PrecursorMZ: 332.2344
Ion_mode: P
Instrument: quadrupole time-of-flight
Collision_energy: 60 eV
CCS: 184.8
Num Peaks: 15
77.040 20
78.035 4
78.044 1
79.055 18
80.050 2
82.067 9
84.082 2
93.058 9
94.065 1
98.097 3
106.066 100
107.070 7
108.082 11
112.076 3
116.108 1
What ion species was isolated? [M+H]+
Top-ranked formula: C19H29N3O2
Which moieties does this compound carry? amide; tertiary amine; pyridine; piperidine; morpholine
Canonical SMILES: Cc1ncccc1CN1CCC(C(=O)N2CC(C)OC(C)C2)CC1
Compound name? 2,6-dimethyl-4-{1-[(2-methylpyridin-3-yl)methyl]piperidine-4-carbonyl}morpholine
